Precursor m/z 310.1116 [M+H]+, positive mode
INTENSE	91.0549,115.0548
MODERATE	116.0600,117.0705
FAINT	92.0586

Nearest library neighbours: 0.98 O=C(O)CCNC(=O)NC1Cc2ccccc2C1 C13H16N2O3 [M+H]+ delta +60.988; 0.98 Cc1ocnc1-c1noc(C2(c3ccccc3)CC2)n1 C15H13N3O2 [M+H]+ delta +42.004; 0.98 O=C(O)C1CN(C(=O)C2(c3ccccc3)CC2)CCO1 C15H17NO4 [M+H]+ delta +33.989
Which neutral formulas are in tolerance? C9H18F3NO7 (+2.5 ppm), C15H19NO4S (+2.7 ppm), C18H16ClN3 (+3.4 ppm), C10H20ClN5O2S (+5.5 ppm), C12H23NO4S2 (-8.2 ppm); 42 CHNOPSFCl formulas within 10 ppm
Candidate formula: C15H19NO4S
Do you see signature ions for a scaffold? 91.0549 = benzyl/tropylium
What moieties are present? carboxylic acid, sulfonamide, benzene ring, pyrrolidine
Can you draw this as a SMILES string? CC1CCC(C(=O)O)N1S(=O)(=O)C1CC1c1ccccc1
Instrument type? Bruker timsTOF Pro 2
Energy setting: 60 eV
Collision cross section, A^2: 166.1
